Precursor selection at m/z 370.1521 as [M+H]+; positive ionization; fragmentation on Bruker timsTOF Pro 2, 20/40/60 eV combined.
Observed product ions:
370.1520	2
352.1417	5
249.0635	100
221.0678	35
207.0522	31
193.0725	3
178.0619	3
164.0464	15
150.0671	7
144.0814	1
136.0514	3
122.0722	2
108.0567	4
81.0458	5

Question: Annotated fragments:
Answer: 249.0635 C10H9N4O4+, 221.0678 C9H9N4O3+, 207.0522 C8H7N4O3+
Question: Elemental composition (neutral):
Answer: C18H19N5O4
Question: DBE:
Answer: 12
Question: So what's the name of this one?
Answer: N-(2,6-dimethylphenyl)-3-(7-hydroxy-1-methyl-2,4-dioxo-1,2,3,4-tetrahydropteridin-6-yl)propanamide
Question: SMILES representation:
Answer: c1(NC(=O)CCc2nc3c(=O)[nH]c(=O)n(C)c3nc2O)c(C)cccc1C
